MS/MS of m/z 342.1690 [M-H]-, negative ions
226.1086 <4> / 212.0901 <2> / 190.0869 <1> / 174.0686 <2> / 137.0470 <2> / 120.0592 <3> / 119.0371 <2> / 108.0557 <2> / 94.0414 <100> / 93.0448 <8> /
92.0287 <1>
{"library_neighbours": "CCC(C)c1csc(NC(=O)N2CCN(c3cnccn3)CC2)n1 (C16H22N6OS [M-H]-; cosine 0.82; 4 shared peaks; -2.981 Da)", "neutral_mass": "343.1757", "formula": "C16H21N7O2", "fragments": "226.1086 C12H12N5-; 94.0414 C4H4N3-; 93.0448 C5H5N2-", "smiles": "Cc1nn(C)c(C)c1C1C(Nc2cncc(C(N)=O)n2)CC(=O)N1C", "name": "6-{[(2S,3R)-1-methyl-5-oxo-2-(1,3,5-trimethyl-1H-pyrazol-4-yl)pyrrolidin-3-yl]amino}pyrazine-2-carboxamide", "instrument": "Bruker timsTOF Pro 2", "collision_energy": "60 eV", "ccs": "177.7"}
